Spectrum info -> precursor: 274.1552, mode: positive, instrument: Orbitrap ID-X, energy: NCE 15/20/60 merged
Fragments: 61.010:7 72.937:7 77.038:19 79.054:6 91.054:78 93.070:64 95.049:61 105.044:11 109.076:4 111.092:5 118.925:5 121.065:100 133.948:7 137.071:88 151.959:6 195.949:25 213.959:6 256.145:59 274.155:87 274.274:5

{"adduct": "[M+H]+", "neutral_mass": "273.1477", "precursor_ion": "C15H20N3O2+", "fragments": "256.145 C15H18N3O+, 137.071 C7H9N2O+, 121.065 C8H9O+, 93.070 C7H9+, 91.054 C7H7+", "neutral_losses": "H2O (water) to 256.145", "diagnostic_ions": "91.054 = benzyl/tropylium; 77.038 = phenyl", "formula": "C15H19N3O2", "rdbe": "8", "groups": "amide; alcohol; benzene ring; pyrazole", "smiles": "CCc1nn(C)cc1C(=O)NCc1ccc(CO)cc1"}
